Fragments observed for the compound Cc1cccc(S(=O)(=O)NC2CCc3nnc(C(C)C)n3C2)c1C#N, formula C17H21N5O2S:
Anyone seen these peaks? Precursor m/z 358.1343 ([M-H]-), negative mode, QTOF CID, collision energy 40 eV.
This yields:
strong (>30%): 131.0620
medium (5-30%): 116.0508 124.0881 132.0451 177.1150 195.0234 294.1733 358.1339
CCS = 186.7
